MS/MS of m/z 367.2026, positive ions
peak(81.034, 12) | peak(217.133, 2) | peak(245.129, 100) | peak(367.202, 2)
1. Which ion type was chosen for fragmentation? [M+H]+
2. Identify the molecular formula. C22H26N2O3
3. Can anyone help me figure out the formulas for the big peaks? 245.129 C14H17N2O2+; 81.034 C5H5O+
4. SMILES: Cc1ccc(OCc2ccc(C(=O)N(CCC#N)CC3CCC3)o2)c(C)c1
5. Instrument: Bruker timsTOF Pro 2
6. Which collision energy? 20 eV
7. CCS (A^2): 189.9
